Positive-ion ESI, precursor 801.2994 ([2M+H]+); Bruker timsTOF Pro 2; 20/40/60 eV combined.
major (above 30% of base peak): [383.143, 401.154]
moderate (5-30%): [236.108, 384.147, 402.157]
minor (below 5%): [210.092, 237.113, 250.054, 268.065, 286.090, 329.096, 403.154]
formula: C21H24N2O4S
groups: amide; alcohol; sulfonamide; benzene ring; piperidine
smiles: O=C(c1cccc(S(=O)(=O)N2CCCC(O)C2)c1)N1CCCc2ccccc21
